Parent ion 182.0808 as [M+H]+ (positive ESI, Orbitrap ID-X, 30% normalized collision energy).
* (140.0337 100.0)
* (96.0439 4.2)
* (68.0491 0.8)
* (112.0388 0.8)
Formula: C9H11NO3
Fragments: 140.0337 C6H6NO3+, 96.0439 C5H6NO+
Neutral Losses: C3H6 (propene) to 140.0337
Rdbe: 5
Smiles: O(c1cncc(C(=O)O)c1)C(C)C
Name: 5-Isopropoxynicotinic acid
